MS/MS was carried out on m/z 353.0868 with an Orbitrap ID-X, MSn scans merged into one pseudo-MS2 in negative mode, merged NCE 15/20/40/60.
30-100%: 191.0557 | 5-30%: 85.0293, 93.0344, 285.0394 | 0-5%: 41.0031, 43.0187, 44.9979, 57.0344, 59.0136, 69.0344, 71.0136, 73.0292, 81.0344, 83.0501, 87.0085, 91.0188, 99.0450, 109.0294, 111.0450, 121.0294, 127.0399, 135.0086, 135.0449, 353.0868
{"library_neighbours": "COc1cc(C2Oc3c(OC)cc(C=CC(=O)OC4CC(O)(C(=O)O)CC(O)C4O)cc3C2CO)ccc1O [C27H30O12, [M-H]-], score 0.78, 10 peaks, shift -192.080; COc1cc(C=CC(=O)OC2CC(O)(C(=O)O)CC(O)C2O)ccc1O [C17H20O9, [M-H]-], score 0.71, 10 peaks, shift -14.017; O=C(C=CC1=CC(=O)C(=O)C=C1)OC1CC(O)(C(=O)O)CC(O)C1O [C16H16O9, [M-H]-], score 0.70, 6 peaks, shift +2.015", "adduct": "[M-H]-", "neutral_mass": "354.0951", "candidate_formulas": "C12H18Cl2F2N6 (+0.8 ppm), C16H18O9 (-2.8 ppm), C11H20FN4O4PS (+3.9 ppm); 59 CHNOPSFCl formulas within 5 ppm", "formula": "C16H18O9", "neutral_losses": "C9H6O3 (a caffeoyl unit) to 191.0557", "class": "Alcohols and polyols", "np_class": "Shikimates and Phenylpropanoids; Phenylpropanoids (C6-C3)", "smiles": "C(=CC(=O)OC1(C(=O)O)CC(O)C(O)C(O)C1)c1ccc(O)c(O)c1", "name": "1-Caffeoylquinic acid", "reported_from": "Morus alba, Cynara cardunculus, Xanthium strumarium"}
